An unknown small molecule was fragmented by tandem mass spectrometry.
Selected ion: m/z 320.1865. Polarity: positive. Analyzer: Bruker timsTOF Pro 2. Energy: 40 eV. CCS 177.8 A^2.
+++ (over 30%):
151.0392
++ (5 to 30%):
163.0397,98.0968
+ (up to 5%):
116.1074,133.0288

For [M+H]+ the neutral molecule weighs 320.1865 - 1.0073 = 319.1792.
At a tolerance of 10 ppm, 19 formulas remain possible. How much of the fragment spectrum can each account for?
C11H25N7O2S +0.6 ppm, 100%
C18H25NO4 +2.7 ppm, 100%
C13H26ClN5O2 +5.4 ppm, 98%
Rather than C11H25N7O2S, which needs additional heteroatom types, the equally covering C18H25NO4 is selected (+2.7 ppm, RDBE 7).
Working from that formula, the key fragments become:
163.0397 C9H7O3+, loss of C9H19NO
151.0392 C8H7O3+, loss of C10H19NO
116.1074 C6H14NO+, loss of C12H12O3
98.0968 C6H12N+, loss of C12H14O4
Candidate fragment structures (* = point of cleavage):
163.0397 *COc1cc(OC)ccc1C(*)=O
151.0392 *Oc1cc(OC)ccc1C(*)=O
116.1074 *N1CCC(C)(O)CC1
98.0968 *N1CCC(*)(C)CC1
Spectrum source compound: COc1ccc(C(=O)N2CCC(C)(O)CC2)c(OCC2CC2)c1, C18H25NO4.
